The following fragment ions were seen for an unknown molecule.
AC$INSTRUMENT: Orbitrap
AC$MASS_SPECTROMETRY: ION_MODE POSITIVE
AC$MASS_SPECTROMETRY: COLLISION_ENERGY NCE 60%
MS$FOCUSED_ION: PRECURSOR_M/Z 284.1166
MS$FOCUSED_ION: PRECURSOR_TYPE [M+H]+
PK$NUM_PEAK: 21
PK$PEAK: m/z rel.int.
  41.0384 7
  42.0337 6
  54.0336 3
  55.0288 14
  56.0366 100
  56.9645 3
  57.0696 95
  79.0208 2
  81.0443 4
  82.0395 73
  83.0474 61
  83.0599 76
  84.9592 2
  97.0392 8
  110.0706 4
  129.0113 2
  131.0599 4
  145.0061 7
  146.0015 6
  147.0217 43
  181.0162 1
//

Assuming [M+H]+, what neutral mass results? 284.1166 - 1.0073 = 283.1093 Da.
At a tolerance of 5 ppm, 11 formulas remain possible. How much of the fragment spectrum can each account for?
C9H19FN3O4P -1.4 ppm, 98%
C11H17N5O2S -3.4 ppm, 99%
C11H14FN5O3 +4.4 ppm, 96%
Equal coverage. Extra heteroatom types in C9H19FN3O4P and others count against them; C11H17N5O2S stands (-3.4 ppm, RDBE 6).
Can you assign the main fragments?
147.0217 C4H7N2O2S+, loss of C7H11N3
146.0015 C3H4N3O2S+, loss of C8H14N2
145.0061 C4H5N2O2S+, loss of C7H13N3
83.0599 C4H7N2+, loss of C7H11N3O2S
83.0474 C3H5N3+, loss of C8H13N2O2S
82.0395 C3H4N3+, loss of C8H14N2O2S
81.0443 C4H5N2+, loss of C7H13N3O2S
57.0696 C4H9+, loss of C7H9N5O2S; butyl cation
41.0384 C3H5+, loss of C8H13N5O2S
Q: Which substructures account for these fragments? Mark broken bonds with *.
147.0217 *S(=O)(=O)c1ccnn1C
145.0061 *S(=O)(=O)c1ccnn1C
83.0599 *c1ccnn1C
83.0474 *Nc1cnn(*)c1
Candidate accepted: Cn1nccc1S(=O)(=O)Nc1cnn(C(C)(C)C)c1, C11H17N5O2S.
